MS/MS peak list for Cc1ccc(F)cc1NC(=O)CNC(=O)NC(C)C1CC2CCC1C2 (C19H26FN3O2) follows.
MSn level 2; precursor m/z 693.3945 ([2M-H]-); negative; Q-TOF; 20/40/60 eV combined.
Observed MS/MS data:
181.0777 (100), 182.0735 (5), 221.1290 (7), 346.1939 (54)
